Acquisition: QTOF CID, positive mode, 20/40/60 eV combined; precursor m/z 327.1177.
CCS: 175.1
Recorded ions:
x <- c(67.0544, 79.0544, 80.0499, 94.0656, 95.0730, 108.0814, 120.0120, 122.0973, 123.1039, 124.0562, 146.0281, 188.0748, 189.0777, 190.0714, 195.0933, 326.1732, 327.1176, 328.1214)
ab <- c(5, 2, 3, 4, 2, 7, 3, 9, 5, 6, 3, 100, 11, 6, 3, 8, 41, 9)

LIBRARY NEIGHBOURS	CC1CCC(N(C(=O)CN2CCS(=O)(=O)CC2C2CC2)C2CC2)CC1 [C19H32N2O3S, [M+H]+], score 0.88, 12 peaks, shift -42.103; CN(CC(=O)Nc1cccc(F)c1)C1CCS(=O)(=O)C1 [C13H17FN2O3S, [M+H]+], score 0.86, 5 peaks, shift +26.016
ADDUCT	[M+H]+
FORMULA	C15H19FN2O3S
FRAGMENTS	195.0933 C10H12FN2O+; 124.0562 C7H7FN+; 123.1039 C8H13N+; 94.0656 C6H8N+; 67.0544 C5H7+
GROUPS	amide; sulfone; tertiary amine; benzene ring; aryl fluoride
SMILES	O=C(CN1CCS(=O)(=O)CC1C1CC1)Nc1cccc(F)c1
